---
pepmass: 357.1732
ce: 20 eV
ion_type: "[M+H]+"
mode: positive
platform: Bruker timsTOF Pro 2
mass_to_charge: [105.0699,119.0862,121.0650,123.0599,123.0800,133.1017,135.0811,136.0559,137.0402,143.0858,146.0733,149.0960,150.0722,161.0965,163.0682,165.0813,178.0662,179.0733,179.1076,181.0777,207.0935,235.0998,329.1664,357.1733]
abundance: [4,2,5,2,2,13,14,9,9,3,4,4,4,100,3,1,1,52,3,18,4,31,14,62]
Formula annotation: C19H21FN4O2
Best-matching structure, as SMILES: Cc1cc(-c2nnn(CC(O)COc3c(C)cccc3C)n2)ccc1F
